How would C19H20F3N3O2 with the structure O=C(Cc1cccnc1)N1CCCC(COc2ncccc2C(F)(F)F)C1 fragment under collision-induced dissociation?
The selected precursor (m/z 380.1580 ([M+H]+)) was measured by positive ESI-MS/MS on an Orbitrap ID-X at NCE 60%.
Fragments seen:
44.049 | 268 C2H6N+ / 92.049 | 156 C6H6N+ / 98.096 | 638 C6H12N+ / 120.044 | 999 C7H6NO+.
